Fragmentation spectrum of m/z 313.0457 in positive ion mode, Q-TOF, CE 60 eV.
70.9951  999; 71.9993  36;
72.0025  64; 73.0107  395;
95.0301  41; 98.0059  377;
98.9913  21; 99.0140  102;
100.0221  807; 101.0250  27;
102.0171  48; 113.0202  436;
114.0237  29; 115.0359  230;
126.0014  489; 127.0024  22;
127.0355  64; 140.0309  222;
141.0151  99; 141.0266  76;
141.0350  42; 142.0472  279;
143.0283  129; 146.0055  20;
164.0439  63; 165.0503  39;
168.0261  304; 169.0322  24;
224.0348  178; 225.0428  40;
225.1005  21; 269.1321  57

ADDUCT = [M+H]+
NEUTRAL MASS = 312.0380
CANDIDATE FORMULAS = C13H10F2N2O3S (+1.3 ppm), C8H11ClF2N6OS (+4.0 ppm), C9H16ClF3O4S (-8.2 ppm), C15H9ClN4O2 (-9.5 ppm), C9H6F2N8OS (+9.9 ppm); 88 CHNOPSFCl formulas within 10 ppm
FORMULA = C13H10F2N2O3S
FRAGMENTS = 168.0261 C8H4F2NO+; 142.0472 C7H6F2N+; 113.0202 C6H3F2+; 100.0221 C4H6NS+; 98.0059 C4H4NS+
NAME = 2-(3,4-difluorophenyl)-2-[(4-methyl-1,3-thiazol-5-yl)formamido]acetic acid
SMILES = Cc1ncsc1C(=O)NC(C(=O)O)c1ccc(F)c(F)c1
